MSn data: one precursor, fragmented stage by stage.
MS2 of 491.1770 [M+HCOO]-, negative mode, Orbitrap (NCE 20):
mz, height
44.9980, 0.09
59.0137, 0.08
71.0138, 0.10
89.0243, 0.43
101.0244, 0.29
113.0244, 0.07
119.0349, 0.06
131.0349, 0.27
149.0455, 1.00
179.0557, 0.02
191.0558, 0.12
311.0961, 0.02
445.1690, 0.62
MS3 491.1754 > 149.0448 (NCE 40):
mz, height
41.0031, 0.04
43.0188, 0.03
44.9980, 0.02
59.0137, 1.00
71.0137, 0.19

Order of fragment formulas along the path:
C21H31O13- -(C16H22O8)-> C5H9O5-
Q: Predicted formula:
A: C20H30O11
Q: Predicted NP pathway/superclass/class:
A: Shikimates and Phenylpropanoids > Phenylethanoids (C6-C2) > Phenylethanoids
Q: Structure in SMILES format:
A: COc1ccc(CCOC2OC(COC3OCC(O)C(O)C3O)C(O)C(O)C2O)cc1
Q: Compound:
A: 2-(4-methoxyphenyl)ethyl 6-O-a-L-arabinopyranosyl-b-D-glucopyranoside
